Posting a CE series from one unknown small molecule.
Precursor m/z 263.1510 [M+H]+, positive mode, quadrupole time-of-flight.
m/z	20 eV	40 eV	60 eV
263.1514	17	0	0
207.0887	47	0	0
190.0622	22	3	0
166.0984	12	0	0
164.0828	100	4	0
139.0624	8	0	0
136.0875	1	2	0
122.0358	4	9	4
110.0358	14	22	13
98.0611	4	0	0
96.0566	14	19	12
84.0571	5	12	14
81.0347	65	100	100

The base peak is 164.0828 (C8H10N3O+) when the collision energy is low and 81.0347 (C5H5O+) when it is high.
{"fragments": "207.0887 C9H11N4O2+, 190.0622 C9H8N3O2+, 166.0984 C8H12N3O+, 164.0828 C8H10N3O+, 110.0358 C4H4N3O+, 84.0571 C3H6N3+, 81.0347 C5H5O+", "formula": "C13H18N4O2", "smiles": "c1cocc1CNC(=O)Nc1ccnn1C(C)CC"}
